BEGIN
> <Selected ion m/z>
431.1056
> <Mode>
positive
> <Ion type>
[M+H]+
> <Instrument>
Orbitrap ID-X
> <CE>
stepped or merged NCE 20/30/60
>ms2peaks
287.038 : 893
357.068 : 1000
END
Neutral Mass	430.0987
Precursor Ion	C24H19N2O4S+
Fragments	357.068 C21H13N2O2S+
Formula	C24H18N2O4S
Rdbe	17
Groups	ester; ketone; methoxy; nitrile; thioether; benzene ring; pyridine
Smiles	CCOC(=O)CSc1nc2c(c(-c3ccc(OC)cc3)c1C#N)-c1ccccc1C2=O
